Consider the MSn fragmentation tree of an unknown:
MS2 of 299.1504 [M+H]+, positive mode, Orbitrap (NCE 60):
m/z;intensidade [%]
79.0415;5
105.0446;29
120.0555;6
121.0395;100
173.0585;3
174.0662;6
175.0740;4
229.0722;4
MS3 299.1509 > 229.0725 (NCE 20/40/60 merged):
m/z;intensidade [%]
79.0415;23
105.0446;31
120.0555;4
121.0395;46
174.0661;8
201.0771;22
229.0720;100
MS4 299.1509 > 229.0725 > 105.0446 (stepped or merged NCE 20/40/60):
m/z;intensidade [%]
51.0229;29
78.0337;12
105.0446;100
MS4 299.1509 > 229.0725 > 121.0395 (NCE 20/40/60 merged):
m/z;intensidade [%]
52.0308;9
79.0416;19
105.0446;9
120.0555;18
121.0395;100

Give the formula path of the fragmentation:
C16H19N4O2+ -(C5H10)-> C11H9N4O2+
Proposed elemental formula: C16H18N4O2. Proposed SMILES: O=C1NCCC1(c1nc(-c2ccncc2)no1)C1CCCC1.
